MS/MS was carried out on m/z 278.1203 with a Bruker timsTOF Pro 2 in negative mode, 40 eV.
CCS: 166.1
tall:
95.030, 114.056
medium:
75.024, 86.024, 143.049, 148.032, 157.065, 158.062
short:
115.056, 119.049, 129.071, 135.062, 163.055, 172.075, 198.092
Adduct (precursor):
[M-H]-
Anyone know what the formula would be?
C15H18FNO3
Fragment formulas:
148.032 C9H5FO-, 143.049 C10H7O-, 114.056 C5H8NO2-, 95.030 C6H4F-, 86.024 C3H4NO2-
Molecule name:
2-[N-cyclopropyl-3-(2-fluorophenyl)butanamido]acetic acid
Write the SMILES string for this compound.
CC(CC(=O)N(CC(=O)O)C1CC1)c1ccccc1F
